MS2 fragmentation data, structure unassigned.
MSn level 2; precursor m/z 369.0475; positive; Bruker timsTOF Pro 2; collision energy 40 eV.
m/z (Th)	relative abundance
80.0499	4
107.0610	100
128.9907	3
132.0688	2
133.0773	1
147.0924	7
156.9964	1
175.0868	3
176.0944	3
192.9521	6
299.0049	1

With [M+H]+ as the ion type, we get M = 369.0475 - 1.0073 = 368.0402.
10 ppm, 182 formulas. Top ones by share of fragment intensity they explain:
C17H12N4O2S2 +0.2 ppm, 100%
C16H14ClFN2O3S +1.2 ppm, 100%
C14H13N2O8P -2.0 ppm, 100%
Fragment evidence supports C16H14ClFN2O3S and C17H12N4O2S2 equally; accepted formula C16H14ClFN2O3S at +1.2 ppm with RDBE 10.
Interpretation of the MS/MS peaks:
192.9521 C6H3ClFO2S+, loss of C10H12N2O
176.0944 C10H12N2O+, loss of C6H3ClFO2S
175.0868 C10H11N2O+, loss of C6H4ClFO2S
Candidate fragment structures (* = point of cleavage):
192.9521 *S(=O)(=O)c1ccc(F)c(Cl)c1
176.0944 *Nc1ccc(NC(=O)C2CC2)cc1
175.0868 *Nc1ccc(NC(=O)C2CC2)cc1
The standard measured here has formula C16H14ClFN2O3S and structure O=C(Nc1ccc(NS(=O)(=O)c2ccc(F)c(Cl)c2)cc1)C1CC1.
